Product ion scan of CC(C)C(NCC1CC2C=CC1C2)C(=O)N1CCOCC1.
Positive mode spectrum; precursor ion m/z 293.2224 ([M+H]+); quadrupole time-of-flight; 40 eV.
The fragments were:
112.113  1000
178.160  427
79.055  258
107.086  70
77.039  41
72.081  23
CCS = 175.6
